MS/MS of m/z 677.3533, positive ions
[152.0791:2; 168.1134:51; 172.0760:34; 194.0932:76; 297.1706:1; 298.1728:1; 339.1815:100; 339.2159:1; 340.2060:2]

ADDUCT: [2M+H]+
FORMULA: C19H22N4O2
PRECURSOR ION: C38H45N8O4+
GROUPS: amide; benzene ring; indole; piperidine
SMILES: Cc1cc(C)c2cc(C(=O)N3CCCC(c4noc(C)n4)C3)[nH]c2c1
INSTRUMENT: Bruker timsTOF Pro 2
COLLISION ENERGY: 40 eV
CCS: 247.3
